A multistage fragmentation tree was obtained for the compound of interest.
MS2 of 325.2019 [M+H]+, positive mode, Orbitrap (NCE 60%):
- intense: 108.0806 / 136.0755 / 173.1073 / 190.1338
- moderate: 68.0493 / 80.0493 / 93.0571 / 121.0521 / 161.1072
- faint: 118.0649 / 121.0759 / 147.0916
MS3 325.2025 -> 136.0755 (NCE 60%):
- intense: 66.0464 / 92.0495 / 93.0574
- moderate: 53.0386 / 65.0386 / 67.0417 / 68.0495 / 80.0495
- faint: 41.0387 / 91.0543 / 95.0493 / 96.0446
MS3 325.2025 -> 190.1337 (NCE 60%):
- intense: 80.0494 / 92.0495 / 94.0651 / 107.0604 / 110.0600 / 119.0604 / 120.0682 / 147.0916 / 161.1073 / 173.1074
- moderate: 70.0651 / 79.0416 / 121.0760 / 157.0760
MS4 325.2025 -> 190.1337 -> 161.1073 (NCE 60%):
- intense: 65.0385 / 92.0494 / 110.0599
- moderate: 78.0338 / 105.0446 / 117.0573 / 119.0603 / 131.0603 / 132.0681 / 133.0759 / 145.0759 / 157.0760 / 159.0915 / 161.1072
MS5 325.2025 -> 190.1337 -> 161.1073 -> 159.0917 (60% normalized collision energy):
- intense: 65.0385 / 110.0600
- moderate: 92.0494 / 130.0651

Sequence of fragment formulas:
C19H25N4O+ -(C11H15N3)-> C8H10NO+
C19H25N4O+ -(C8H9NO)-> C11H16N3+ -(CH3N)-> C10H13N2+ -(H2)-> C10H11N2+
Question: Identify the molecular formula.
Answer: C19H24N4O
Question: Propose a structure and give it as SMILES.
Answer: CC(C)c1[nH]ccc1C(=O)N1Cc2ncccc2N2CCCC2C1
